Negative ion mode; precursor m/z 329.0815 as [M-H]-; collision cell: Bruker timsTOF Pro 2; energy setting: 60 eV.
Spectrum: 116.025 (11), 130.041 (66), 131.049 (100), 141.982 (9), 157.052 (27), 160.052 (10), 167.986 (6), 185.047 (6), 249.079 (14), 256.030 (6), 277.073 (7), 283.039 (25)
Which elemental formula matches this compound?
C16H15ClN4O2
Canonical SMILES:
COc1ccc(Cl)cc1N(C)C(=O)c1cnc2[nH]c(C)nc2c1
